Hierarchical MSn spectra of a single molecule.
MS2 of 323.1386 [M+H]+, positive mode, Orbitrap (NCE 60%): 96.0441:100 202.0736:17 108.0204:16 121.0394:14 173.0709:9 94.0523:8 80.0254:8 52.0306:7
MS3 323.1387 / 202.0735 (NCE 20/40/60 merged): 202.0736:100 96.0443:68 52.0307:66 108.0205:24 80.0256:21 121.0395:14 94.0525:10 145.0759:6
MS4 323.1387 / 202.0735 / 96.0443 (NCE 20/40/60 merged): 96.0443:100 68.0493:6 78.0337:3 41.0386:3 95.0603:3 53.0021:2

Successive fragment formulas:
C19H19N2O3+, minus C8H9O gives C11H10N2O2+, minus C6H4NO gives C5H6NO+
FORMULA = C19H18N2O3
SMILES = Cc1ccc(C)c(OCc2ccc(C(=O)Nc3ccncc3)o2)c1
